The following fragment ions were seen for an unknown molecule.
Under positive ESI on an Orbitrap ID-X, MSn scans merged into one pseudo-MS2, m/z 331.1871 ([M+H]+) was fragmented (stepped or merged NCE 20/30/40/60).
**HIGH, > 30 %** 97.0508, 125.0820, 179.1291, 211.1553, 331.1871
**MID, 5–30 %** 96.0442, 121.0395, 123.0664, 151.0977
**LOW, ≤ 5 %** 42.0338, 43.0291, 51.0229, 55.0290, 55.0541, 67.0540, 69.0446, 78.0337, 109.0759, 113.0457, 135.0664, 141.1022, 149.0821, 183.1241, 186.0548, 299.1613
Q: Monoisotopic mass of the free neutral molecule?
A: 330.1804
Q: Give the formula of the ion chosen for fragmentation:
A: C16H23N6O2+
Q: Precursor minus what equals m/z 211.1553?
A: C6H4N2O
Q: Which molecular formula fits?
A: C16H22N6O2
Q: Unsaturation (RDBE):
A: 9
Q: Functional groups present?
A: amide; methoxy; pyridine; piperidine
Q: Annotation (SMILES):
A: CCn1c(C(=O)Nc2ccccn2)nnc1N1CCC(OC)CC1
